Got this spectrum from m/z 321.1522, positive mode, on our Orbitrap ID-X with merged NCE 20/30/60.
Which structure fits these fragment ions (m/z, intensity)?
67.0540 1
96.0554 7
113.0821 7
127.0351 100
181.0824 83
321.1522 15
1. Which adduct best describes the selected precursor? [M+H]+
2. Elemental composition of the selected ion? C16H19F2N4O+
3. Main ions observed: 181.0824 C11H11F2+; 127.0351 C7H5F2+; 96.0554 C4H6N3+
4. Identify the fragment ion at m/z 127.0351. C7H5F2+
5. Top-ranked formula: C16H18F2N4O
6. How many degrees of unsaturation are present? 9
7. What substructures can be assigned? amide, benzene ring, aryl fluoride
8. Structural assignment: CC(NC(=O)C1(c2ccc(F)cc2F)CCCC1)c1ncn[nH]1
